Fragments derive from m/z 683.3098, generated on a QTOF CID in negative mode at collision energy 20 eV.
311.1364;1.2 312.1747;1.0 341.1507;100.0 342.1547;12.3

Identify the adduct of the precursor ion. [2M-H]-. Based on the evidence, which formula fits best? C19H22N2O4. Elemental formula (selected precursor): C38H43N4O8-.
